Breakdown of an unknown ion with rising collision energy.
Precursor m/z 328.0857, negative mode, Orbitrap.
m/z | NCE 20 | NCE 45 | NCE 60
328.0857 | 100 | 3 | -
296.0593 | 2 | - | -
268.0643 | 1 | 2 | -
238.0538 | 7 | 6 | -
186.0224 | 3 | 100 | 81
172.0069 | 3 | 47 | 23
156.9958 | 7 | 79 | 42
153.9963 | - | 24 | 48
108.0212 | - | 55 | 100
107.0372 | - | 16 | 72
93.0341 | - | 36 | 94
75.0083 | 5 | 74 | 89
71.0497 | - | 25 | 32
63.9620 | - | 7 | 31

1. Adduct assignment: [M-H]-
2. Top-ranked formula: C14H19NO6S
3. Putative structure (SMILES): COc1ccccc1S(=O)(=O)N1CCC(OCC(=O)O)CC1
